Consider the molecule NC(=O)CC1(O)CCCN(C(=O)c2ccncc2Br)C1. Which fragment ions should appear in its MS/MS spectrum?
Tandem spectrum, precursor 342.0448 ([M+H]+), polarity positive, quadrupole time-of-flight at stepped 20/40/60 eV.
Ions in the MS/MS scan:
128.934:21 155.945:46[C5H3BrN+] 157.960:13[C5H5BrN+] 183.940:100[C6H3BrNO+] 279.013:30[C12H12BrN2O+] 283.008:9[C11H12BrN2O2+] 307.008:37[C13H12BrN2O2+] 324.035:33[C13H15BrN3O2+] 342.045:14[C13H17BrN3O3+]
